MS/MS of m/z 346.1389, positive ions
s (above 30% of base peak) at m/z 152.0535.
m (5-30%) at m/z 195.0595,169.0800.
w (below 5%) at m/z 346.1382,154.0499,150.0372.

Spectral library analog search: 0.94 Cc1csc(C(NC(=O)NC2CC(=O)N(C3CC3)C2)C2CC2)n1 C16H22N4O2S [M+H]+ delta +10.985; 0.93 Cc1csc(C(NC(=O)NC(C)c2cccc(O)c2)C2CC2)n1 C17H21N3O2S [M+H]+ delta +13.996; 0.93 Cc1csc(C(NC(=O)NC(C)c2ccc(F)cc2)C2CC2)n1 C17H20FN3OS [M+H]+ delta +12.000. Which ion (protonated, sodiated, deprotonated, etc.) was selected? [M+H]+. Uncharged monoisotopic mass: 345.1311. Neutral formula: C18H20FN3OS. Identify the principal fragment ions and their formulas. 195.0595 C9H11N2OS+. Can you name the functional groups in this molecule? urea; benzene ring; thiazole; aryl fluoride. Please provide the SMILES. Cc1csc(C(NC(=O)NC2(c3cccc(F)c3)CC2)C2CC2)n1. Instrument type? Bruker timsTOF Pro 2. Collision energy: 20 eV. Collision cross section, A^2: 176.9.
